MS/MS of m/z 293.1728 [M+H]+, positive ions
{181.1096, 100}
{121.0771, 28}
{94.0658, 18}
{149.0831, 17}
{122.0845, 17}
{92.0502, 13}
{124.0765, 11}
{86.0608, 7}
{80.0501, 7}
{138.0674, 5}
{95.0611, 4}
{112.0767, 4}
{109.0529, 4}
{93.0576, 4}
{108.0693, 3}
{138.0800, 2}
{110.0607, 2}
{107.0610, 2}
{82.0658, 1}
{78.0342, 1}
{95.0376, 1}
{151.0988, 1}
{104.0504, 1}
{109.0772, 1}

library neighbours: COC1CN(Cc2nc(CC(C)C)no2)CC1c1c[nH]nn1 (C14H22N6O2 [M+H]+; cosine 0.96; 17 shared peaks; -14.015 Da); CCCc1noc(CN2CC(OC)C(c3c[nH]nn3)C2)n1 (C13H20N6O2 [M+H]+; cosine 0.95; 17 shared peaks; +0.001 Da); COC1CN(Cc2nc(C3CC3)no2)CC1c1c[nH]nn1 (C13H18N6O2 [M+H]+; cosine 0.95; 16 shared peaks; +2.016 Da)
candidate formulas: C13H20N6O2 (+2.6 ppm), C11H25N4O3P (-3.1 ppm), C13H28N2OS2 (+4.2 ppm), C21H21F (+9.6 ppm); 17 CHNOPSFCl formulas within 10 ppm
formula: C13H20N6O2
groups: methoxy, tertiary amine, pyrrolidine
smiles: COC1CN(Cc2nc(C(C)C)no2)CC1c1c[nH]nn1
instrument: Bruker timsTOF Pro 2
collision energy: 40 eV
ccs: 171.2
